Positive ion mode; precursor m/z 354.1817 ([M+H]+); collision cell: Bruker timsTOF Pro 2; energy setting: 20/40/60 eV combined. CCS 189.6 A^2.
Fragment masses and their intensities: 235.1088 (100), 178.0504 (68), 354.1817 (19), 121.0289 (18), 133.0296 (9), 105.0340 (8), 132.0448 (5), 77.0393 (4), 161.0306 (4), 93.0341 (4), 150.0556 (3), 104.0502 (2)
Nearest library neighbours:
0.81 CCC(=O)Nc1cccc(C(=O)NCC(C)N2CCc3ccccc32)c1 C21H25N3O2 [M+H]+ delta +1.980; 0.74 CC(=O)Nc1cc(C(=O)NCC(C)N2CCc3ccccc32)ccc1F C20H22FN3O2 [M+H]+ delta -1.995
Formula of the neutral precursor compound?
C20H23N3O3
Molecule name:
3-(carbamoylmethoxy)-N-[2-(2,3-dihydro-1H-indol-1-yl)propyl]benzamide
Which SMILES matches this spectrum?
CC(CNC(=O)c1cccc(OCC(N)=O)c1)N1CCc2ccccc21
